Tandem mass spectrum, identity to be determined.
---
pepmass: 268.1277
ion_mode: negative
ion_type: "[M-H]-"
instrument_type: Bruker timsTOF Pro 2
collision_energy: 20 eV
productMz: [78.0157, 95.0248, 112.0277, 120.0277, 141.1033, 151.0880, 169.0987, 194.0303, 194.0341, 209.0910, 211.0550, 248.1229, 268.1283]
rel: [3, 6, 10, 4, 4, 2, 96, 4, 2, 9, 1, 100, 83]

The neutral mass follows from [M-H]- as 268.1277 + 1.0073 = 269.1350 Da.
Candidates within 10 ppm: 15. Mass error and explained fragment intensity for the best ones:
C8H15N9O2 +0.4 ppm, 54%
C10H18F3N3O2 -0.5 ppm, 94%
C13H17F2N3O +3.7 ppm, 55%
Alternative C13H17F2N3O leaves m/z 169.0987 unexplained; C10H18F3N3O2 annotates it as C8H13N2O2-.
Formula C10H18F3N3O2 matches the most product ion signal (-0.5 ppm, 2 rings plus double bonds).
Consistent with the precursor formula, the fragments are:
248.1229 C10H16F2N3O2-, loss of hydrogen fluoride (FH)
209.0910 C8H12F3N2O-, loss of C2H5NO
169.0987 C8H13N2O2-, loss of C2H4F3N
112.0277 C4H4N2O2-, loss of C6H13F3N
95.0248 C4H3N2O-, loss of C6H14F3NO
Pretty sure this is CC(C)(C)N(CC(N)=O)CC(=O)NCC(F)(F)F - formula checks out as C10H18F3N3O2.
